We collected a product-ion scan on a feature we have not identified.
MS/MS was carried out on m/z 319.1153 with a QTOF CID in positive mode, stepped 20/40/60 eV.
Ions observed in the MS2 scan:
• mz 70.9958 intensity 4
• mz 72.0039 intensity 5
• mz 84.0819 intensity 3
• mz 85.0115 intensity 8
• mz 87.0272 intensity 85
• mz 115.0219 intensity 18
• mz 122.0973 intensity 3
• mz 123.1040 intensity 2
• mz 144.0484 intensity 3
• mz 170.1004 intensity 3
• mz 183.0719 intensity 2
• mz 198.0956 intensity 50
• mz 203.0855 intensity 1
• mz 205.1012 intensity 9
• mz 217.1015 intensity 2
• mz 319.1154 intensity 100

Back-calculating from [M+H]+, 319.1153 - 1.0073 yields a neutral mass of 318.1080 Da.
A 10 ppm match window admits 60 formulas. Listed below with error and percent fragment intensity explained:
C8H17F3N6O2S -1.7 ppm, 95%
C11H16F2N6OS +1.8 ppm, 96%
C13H22N2O3S2 +2.6 ppm, 95%
C9H21F2N4O2PS -3.4 ppm, 96%
Parsimony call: C13H22N2O3S2 (+2.6 ppm, RDBE 4) beats C11H16F2N6OS, which covers the fragments equally but needs more heteroatom kinds.
Identify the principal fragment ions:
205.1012 C8H17N2O2S+, loss of C5H6OS
198.0956 C10H16NOS+, loss of C3H7NO2S
115.0219 C5H7OS+, loss of C8H16N2O2S
87.0272 C4H7S+, loss of C9H16N2O3S
85.0115 C4H5S+, loss of C9H18N2O3S
72.0039 C3H4S+, loss of C10H19N2O3S
70.9958 C3H3S+, loss of C10H20N2O3S
Suggested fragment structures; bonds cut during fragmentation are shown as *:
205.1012 *N1CCCC(N2CCCS2(=O)=O)C1
198.0956 *C1CCCN(C(=O)C2(SC)CC2)C1
115.0219 *C(=O)C1(SC)CC1
87.0272 *C1(SC)CC1
We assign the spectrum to 2-{1-[1-(methylsulfanyl)cyclopropanecarbonyl]piperidin-3-yl}-1lambda6,2-thiazolidine-1,1-dione, formula C13H22N2O3S2, SMILES CSC1(C(=O)N2CCCC(N3CCCS3(=O)=O)C2)CC1.
